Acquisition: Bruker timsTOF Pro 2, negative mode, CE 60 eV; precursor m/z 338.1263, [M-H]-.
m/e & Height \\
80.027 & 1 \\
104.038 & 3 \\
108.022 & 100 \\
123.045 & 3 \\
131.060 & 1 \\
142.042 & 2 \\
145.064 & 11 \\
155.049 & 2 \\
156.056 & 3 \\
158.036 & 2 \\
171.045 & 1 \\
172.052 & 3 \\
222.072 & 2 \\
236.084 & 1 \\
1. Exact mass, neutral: 339.1331
2. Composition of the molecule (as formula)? C17H17N5O3
3. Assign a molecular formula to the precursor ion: C17H16N5O3-
4. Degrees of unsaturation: 12
5. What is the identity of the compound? 2-(2-methoxyphenoxy)-N-[3-(5-methyl-1H-1,2,3,4-tetrazol-1-yl)phenyl]acetamide
6. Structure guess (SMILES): COc1ccccc1OCC(=O)Nc1cccc(-n2nnnc2C)c1
